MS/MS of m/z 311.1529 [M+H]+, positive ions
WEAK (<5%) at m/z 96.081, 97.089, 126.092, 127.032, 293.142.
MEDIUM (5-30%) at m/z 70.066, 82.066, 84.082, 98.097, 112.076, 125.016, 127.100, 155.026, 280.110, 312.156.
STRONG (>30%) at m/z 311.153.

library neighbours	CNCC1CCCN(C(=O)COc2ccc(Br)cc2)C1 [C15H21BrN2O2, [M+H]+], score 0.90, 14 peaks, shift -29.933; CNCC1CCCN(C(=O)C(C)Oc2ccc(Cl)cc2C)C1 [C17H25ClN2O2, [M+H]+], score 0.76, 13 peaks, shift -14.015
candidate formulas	C16H23ClN2O2 (+2.6 ppm), C15H28Cl2O2 (-3.3 ppm), C9H17F3N8O (-6.8 ppm); 30 CHNOPSFCl formulas within 10 ppm
formula	C16H23ClN2O2
fragments	280.110 C15H19ClNO2+; 155.026 C8H8ClO+; 125.016 C7H6Cl+
smiles	CNCC1CCCN(C(=O)COc2cccc(Cl)c2C)C1
instrument	Bruker timsTOF Pro 2
collision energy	stepped 20/40/60 eV
ccs	170.1
